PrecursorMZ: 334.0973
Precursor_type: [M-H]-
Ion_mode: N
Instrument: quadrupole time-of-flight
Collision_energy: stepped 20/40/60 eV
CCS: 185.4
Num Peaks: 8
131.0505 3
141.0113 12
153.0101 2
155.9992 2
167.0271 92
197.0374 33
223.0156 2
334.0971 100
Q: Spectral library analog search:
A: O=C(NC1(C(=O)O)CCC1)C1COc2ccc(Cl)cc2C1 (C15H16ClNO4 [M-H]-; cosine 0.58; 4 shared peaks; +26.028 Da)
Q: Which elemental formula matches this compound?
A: C16H18ClN3O3
Q: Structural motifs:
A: amide, benzene ring, pyrazole, aryl chloride
Q: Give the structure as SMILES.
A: Cc1cc(NC(=O)Cc2cc(Cl)c3c(c2)OCCCO3)n(C)n1
